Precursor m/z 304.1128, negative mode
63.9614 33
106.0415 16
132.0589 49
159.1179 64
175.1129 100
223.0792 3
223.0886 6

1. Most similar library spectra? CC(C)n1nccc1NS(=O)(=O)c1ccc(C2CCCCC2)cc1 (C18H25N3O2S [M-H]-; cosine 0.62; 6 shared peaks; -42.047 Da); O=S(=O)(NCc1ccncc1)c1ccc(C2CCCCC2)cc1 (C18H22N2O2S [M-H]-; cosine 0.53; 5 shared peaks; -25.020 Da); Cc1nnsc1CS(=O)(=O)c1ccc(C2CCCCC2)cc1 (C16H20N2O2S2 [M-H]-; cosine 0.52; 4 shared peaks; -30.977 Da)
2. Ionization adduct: [M-H]-
3. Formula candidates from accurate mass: C15H19N3O2S (+0.9 ppm), C8H19N9S2 (-1.3 ppm), C16H20NO3P (+6.5 ppm), C9H21F2N3O4S (-6.6 ppm); 39 CHNOPSFCl formulas within 10 ppm
4. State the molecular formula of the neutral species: C15H19N3O2S
5. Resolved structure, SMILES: c1(S(=O)(=O)Cc2c[nH]nn2)ccc(C2CCCCC2)cc1
6. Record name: 4-[(4-cyclohexylbenzenesulfonyl)methyl]-1H-1,2,3-triazole
7. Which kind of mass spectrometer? Bruker timsTOF Pro 2
8. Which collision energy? 60 eV
9. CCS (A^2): 189.2
